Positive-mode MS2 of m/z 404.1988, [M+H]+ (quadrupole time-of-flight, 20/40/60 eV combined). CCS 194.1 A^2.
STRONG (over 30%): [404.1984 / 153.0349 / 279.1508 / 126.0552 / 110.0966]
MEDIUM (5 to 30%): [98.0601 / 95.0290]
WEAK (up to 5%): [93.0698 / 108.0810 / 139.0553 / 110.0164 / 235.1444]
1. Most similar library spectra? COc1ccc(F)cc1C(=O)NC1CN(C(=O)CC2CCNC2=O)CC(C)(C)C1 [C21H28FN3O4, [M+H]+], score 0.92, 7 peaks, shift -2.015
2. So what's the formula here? C21H26FN3O4
3. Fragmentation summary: 279.1508 C15H20FN2O2+, 153.0349 C8H6FO2+, 126.0552 C6H8NO2+, 110.0966 C7H12N+, 108.0810 C7H10N+, 98.0601 C5H8NO+, 95.0290 C6H4F+, 93.0698 C7H9+
4. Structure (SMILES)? COc1ccc(F)cc1C(=O)NC1CN(C(=O)CC2CCNC2=O)CC2(CC2)C1
